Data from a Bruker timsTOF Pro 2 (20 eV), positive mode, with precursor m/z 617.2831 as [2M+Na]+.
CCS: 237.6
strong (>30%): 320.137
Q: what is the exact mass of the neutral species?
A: 297.1477
Q: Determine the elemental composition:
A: C17H19N3O2
Q: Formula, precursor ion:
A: C34H38N6NaO4+
